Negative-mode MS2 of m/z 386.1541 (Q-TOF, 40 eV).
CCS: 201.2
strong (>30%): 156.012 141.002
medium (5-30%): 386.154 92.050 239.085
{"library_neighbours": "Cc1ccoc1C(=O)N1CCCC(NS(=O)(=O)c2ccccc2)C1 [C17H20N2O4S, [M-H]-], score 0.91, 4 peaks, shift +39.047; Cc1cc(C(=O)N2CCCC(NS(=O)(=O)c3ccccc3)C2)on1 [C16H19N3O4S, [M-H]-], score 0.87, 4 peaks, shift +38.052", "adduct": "[M-H]-", "neutral_mass": "387.1617", "candidate_formulas": "C10H23F2N9O3S (+0.3 ppm), C20H25N3O3S (-0.7 ppm), C19H28Cl2FN3 (-7.9 ppm); 93 CHNOPSFCl formulas within 10 ppm", "formula": "C20H25N3O3S", "smiles": "O=C(CN1CCC(NS(=O)(=O)c2ccccc2)CC1)NCc1ccccc1"}
